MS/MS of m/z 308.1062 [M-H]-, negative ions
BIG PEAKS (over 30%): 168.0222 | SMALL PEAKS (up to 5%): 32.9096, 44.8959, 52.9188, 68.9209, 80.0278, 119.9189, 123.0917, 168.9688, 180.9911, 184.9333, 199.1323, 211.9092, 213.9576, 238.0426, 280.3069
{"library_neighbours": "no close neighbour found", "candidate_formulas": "C9H19F4N3O2S (+0.2 ppm), C16H20ClNO3 (+1.0 ppm), C14H16FN3O4 (+3.2 ppm), C10H20F4NO3P (+5.8 ppm); 40 CHNOPSFCl formulas within 10 ppm", "formula": "C16H20ClNO3", "precursor_ion": "C16H19ClNO3-", "fragments": "168.0222 C8H7ClNO-", "groups": "carboxylic acid; amide; benzene ring; aryl chloride", "smiles": "C1CCCC(CC(=O)O)(NC(=O)c2ccc(C)cc2Cl)C1", "instrument": "Bruker timsTOF Pro 2", "collision_energy": "40 eV", "ccs": "178.0"}
